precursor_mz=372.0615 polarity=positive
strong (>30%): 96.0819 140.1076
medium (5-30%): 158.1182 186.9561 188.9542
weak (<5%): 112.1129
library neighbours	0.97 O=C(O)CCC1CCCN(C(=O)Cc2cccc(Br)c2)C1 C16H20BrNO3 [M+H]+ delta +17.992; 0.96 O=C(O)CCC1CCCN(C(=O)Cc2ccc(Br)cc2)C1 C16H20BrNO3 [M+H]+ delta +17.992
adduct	[M+H]+
neutral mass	371.0532
formula	C16H19BrFNO3
smiles	O=C(O)CCC1CCCN(C(=O)Cc2ccc(F)c(Br)c2)C1
instrument	Bruker timsTOF Pro 2
collision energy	40 eV
ccs	173.4
